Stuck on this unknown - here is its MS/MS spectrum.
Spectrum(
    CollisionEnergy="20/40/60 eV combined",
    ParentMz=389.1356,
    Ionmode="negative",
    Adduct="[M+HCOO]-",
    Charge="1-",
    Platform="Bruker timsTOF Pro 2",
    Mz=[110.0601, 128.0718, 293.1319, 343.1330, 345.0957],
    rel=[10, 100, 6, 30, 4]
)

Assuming [M+HCOO]-, what neutral mass results? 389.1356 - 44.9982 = 344.1374 Da.
Formula: C16H22F2N2O2S, +1.1 ppm, RDBE 6 (one of 71 candidates at 10 ppm).
My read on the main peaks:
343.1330 C16H21F2N2O2S-, loss of formic acid from the adduct (CH2O2)
128.0718 C6H10NO2-, loss of C11H13F2NO2S
110.0601 C6H8NO-, loss of C11H15F2NO3S
Fragments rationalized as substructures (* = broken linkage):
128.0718 *C1(C(N)=O)CCOCC1
110.0601 *NCC1(*)CCOCC1
The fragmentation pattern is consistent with CC(NCC1(C(N)=O)CCOCC1)c1ccc(SC(F)F)cc1, formula C16H22F2N2O2S.
